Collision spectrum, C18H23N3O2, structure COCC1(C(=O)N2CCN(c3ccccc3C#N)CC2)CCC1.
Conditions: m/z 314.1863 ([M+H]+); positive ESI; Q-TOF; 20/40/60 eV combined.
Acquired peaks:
strong (>30%): 99.0811 67.0553
medium (5-30%): 314.1869 127.0758
weak (<5%): 95.0497 65.0395
CCS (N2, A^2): 173.4
